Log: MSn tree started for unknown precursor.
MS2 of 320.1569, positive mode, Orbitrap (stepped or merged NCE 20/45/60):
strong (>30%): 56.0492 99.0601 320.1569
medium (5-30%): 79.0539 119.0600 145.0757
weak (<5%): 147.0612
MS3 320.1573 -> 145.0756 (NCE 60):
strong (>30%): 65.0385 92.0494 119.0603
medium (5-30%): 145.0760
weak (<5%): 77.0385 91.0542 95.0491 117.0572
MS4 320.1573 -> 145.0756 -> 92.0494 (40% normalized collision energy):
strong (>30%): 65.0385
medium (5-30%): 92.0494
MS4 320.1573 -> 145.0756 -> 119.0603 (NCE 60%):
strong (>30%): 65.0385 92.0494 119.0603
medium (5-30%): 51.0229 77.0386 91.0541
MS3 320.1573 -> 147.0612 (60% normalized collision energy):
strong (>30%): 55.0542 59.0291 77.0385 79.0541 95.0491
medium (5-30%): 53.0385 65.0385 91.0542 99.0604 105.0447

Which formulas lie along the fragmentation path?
C17H20F2N3O+ -(C8H11F2NO)-> C9H9N2+ -(C3H3N)-> C6H6N+
C17H20F2N3O+ -(C8H11F2NO)-> C9H9N2+ -(C2H2)-> C7H7N2+
C17H20F2N3O+ -(C10H11N3)-> C7H9F2O+
1. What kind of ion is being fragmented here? [M+H]+
2. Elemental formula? C17H19F2N3O
3. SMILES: O=C(C1CCC(F)(F)CC1)N1CC(n2cnc3ccccc32)C1
